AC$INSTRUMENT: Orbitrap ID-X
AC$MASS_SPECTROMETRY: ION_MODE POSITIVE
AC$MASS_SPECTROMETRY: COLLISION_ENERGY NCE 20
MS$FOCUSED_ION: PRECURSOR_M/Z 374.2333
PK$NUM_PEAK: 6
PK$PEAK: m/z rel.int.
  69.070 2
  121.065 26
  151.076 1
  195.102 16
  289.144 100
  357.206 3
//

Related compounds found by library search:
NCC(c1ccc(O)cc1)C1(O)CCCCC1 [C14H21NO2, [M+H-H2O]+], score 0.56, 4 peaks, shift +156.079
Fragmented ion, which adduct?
[M+NH4]+
What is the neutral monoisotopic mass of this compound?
356.1988
Possible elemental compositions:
C17H31F3O2S (-0.6 ppm), C22H28O4 (+2.0 ppm), C20H33FS2 (-3.6 ppm), C17H29ClN4O2 (+4.4 ppm); 23 CHNOPSFCl formulas within 5 ppm
What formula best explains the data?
C22H28O4
Give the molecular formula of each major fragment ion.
357.206 C22H29O4+; 289.144 C17H21O4+; 195.102 C11H15O3+; 121.065 C8H9O+
Diagnostic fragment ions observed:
121.065 = methoxybenzyl
Which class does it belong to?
Phenylpropanoids and polyketides / Stilbenes
functional_groups:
methoxy, benzene ring, prenyl
Inferred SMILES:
COc1cc(CCc2ccc(OCC=C(C)C)cc2)cc(OC)c1OC
